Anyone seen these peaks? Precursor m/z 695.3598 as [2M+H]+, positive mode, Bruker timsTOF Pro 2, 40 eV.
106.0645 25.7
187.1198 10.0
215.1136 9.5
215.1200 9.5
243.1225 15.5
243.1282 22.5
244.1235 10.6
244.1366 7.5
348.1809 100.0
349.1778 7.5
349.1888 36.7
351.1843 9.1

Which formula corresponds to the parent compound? C20H21N5O. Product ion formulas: 348.1809 C20H22N5O+; 243.1225 C13H15N4O+; 106.0645 C7H8N+. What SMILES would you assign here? CC(c1cccnc1)N(C(=O)Cn1cc(-c2ccccc2)nn1)C1CC1.
